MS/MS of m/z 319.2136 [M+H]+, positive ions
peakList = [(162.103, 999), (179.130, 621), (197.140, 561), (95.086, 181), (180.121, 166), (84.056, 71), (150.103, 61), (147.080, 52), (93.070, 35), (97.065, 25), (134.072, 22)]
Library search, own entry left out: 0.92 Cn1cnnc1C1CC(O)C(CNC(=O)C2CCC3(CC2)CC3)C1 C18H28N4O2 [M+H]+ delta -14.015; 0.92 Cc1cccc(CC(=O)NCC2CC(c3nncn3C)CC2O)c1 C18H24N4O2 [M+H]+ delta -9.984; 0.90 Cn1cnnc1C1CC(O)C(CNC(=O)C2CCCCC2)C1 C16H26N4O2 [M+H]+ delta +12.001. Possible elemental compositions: C17H26N4O2 (+2.3 ppm), C16H31ClN2O2 (-3.4 ppm), C16H30O6 (+6.6 ppm), C14H27F5N2 (-9.8 ppm); 13 CHNOPSFCl formulas within 10 ppm. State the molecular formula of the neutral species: C17H26N4O2. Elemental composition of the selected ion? C17H27N4O2+. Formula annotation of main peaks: 197.140 C9H17N4O+, 179.130 C9H15N4+, 162.103 C9H12N3+, 95.086 C7H11+, 84.056 C3H6N3+. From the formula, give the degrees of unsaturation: 7. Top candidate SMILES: Cn1cnnc1C1CC(O)C(CNC(=O)C2CC3(CCC3)C2)C1. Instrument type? Bruker timsTOF Pro 2. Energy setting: 40 eV. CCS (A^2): 181.8.
